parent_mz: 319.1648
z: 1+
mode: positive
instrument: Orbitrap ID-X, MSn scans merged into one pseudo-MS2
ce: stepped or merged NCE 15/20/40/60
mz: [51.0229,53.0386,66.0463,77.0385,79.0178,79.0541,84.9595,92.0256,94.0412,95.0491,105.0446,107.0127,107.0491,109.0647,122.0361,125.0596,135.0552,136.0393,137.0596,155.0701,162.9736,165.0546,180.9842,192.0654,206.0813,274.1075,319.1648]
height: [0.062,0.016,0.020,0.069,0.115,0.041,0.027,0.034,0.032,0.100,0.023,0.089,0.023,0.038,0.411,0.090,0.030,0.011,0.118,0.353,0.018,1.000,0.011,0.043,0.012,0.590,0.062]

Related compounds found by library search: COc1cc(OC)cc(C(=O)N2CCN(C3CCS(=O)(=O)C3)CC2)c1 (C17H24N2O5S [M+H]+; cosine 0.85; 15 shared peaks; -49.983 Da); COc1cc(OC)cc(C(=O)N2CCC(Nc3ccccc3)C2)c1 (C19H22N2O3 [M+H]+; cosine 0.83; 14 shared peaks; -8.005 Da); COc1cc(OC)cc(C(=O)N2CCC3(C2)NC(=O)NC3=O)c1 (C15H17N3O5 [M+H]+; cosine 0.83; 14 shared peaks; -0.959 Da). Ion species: [M+H]+. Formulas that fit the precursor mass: C15H24F2N2OS (-0.7 ppm), C17H22N2O4 (-1.4 ppm), C16H25F2O2P (+4.7 ppm); 19 CHNOPSFCl formulas within 5 ppm. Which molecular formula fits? C17H22N2O4. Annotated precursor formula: C17H23N2O4+. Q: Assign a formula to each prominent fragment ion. 274.1075 C15H16NO4+; 165.0546 C9H9O3+; 137.0596 C8H9O2+; 125.0596 C7H9O2+; 122.0361 C7H6O2+; 95.0491 C6H7O+; 79.0178 C5H3O+; 77.0385 C6H5+. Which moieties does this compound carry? amide, methoxy, tertiary amine, benzene ring, furan. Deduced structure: COc1cc(OC)cc(C(=O)NCC(c2ccco2)N(C)C)c1.
